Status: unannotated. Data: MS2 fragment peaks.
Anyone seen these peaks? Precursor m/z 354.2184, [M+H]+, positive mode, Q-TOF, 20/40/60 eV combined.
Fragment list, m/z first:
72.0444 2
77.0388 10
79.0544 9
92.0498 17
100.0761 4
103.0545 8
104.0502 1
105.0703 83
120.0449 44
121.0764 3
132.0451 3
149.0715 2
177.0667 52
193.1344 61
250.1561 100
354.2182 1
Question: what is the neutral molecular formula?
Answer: C21H27N3O2
Question: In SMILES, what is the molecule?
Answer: CCN(CC)C(=O)c1cccc(NC(=O)CNC(C)c2ccccc2)c1
